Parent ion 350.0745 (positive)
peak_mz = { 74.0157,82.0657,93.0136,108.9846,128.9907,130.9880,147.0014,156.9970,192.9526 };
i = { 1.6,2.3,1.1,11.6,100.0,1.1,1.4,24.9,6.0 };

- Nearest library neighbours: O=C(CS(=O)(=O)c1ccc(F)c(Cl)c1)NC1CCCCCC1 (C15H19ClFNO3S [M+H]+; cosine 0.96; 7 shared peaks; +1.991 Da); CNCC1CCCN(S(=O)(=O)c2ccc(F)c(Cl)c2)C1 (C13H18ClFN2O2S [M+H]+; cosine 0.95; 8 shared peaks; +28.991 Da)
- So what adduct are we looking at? [M+H]+
- Give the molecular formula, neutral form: C13H17ClFN3O3S
- Note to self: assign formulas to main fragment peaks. 192.9526 C6H3ClFO2S+, 128.9907 C6H3ClF+
- Annotated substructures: sulfonamide; urea; benzene ring; piperidine; aryl fluoride; aryl chloride
- Resolved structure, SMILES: c1(Cl)cc(S(=O)(=O)N2CCCC(NC(=O)NC)C2)ccc1F
- Instrument: Bruker timsTOF Pro 2
- Energy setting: 60 eV
- CCS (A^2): 174.9
